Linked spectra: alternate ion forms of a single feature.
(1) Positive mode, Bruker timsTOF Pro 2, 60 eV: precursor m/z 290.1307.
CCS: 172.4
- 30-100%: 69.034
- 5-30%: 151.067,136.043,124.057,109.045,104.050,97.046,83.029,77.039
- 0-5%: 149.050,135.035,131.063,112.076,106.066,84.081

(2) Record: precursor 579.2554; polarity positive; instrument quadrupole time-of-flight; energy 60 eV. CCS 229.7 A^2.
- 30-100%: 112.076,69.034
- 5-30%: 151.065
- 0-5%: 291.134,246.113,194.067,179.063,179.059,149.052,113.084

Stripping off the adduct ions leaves 289.1234 from 290.1307 as [M+H]+; 289.1241 from 579.2554 as [2M+H]+.
Question: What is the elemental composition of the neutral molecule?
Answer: C15H16FN3O2
Question: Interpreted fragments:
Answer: from the [2M+H]+ precursor, 151.065 C8H8FN2+, 112.076 C6H10NO+, 69.034 C4H5O+
Question: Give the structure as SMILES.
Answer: Cc1ccc(-c2noc(C3CC(C)CC(=O)N3)n2)c(F)c1
